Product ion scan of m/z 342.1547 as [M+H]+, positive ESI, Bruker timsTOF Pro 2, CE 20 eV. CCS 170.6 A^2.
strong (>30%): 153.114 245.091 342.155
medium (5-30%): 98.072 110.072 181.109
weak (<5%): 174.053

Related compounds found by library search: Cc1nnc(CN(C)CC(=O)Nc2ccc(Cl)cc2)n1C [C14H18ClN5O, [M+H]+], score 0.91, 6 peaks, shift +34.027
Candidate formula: C15H18F3N5O
Any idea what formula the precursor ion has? C15H19F3N5O+
Peak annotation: 245.091 C11H12F3N2O+; 181.109 C8H13N4O+; 98.072 C4H8N3+
Functional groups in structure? amide, tertiary amine, benzene ring, trifluoromethyl
Top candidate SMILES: Cc1nnc(CN(C)CC(=O)Nc2cccc(C(F)(F)F)c2)n1C
